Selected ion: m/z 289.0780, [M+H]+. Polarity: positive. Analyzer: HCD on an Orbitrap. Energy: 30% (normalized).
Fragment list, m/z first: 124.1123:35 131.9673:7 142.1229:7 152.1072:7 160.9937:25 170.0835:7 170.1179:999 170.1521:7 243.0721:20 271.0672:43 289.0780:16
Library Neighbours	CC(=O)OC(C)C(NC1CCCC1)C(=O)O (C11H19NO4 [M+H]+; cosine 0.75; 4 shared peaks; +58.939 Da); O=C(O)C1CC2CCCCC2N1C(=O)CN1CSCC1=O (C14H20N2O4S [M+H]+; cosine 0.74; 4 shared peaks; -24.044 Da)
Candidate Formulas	C10H11ClF2N6 (+1.9 ppm), C12H17ClN2O2S (+2.8 ppm), C10H22ClO3PS (-3.0 ppm), C9H16Cl2F2N4 (-4.5 ppm); 28 CHNOPSFCl formulas within 5 ppm
Formula	C12H17ClN2O2S
Neutral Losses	H2O (water) to 271.0672
Smiles	CCC1(C(=O)O)CCN(Cc2ncc(Cl)s2)CC1
